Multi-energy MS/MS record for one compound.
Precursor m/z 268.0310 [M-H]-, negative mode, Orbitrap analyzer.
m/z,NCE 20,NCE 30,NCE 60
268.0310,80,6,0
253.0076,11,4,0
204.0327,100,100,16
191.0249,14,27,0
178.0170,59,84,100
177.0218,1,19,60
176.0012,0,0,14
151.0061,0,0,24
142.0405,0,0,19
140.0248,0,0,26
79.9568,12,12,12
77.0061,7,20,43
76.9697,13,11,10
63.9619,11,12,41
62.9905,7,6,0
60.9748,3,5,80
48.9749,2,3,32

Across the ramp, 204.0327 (C10H7ClN3-) is the base peak at the low end and 178.0170 (C8H5ClN3-) at the high end.
1. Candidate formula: C11H12ClN3OS
2. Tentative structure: C[S+]([O-])CCNc1ccc2cc(Cl)cnc2n1
